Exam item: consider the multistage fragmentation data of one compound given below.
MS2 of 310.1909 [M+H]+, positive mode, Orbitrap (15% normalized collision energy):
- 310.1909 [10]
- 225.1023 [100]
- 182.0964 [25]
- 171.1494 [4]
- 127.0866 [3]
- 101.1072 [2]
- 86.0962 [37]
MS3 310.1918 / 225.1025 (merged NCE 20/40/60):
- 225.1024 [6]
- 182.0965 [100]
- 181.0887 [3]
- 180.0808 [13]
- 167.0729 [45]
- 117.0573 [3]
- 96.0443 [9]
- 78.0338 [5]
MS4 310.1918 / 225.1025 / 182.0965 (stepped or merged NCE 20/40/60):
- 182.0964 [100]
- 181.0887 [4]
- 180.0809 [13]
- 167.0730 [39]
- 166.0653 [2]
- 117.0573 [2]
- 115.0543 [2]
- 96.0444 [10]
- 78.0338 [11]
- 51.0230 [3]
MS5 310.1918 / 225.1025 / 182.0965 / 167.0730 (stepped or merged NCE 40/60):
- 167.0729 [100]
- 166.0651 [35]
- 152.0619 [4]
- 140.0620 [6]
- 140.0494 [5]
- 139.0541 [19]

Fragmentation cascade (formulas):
C19H24N3O+, minus C5H11N gives C14H13N2O+, minus CHNO gives C13H12N+, minus CH3 gives C12H9N+
{"formula": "C19H23N3O", "smiles": "O=C(NC(Cc1ccccn1)c1ccccc1)N1CCCCC1"}
